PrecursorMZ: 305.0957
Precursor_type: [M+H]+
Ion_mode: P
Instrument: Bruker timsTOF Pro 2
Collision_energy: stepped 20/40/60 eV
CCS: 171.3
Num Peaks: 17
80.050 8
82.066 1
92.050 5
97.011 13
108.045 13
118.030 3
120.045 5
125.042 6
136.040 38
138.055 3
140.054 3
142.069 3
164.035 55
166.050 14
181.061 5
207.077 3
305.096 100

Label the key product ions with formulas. 166.050 C8H8NO3+, 164.035 C8H6NO3+, 136.040 C7H6NO2+, 125.042 C7H9S+, 120.045 C7H6NO+, 108.045 C6H6NO+, 97.011 C5H5S+, 80.050 C5H6N+. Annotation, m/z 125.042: C7H9S+. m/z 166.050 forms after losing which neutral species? C7H9NS. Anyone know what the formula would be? C15H16N2O3S. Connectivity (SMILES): C(=O)(O)c1cnc(C)c(C(=O)NC(C)Cc2ccsc2)c1. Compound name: 6-methyl-5-{[1-(thiophen-3-yl)propan-2-yl]carbamoyl}pyridine-3-carboxylic acid.
